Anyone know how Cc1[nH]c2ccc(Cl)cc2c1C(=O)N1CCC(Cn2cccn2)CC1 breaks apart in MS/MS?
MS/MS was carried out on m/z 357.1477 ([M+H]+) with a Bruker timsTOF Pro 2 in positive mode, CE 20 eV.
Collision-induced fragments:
98.097:12 166.135:84 192.022:100 192.114:4 357.148:7
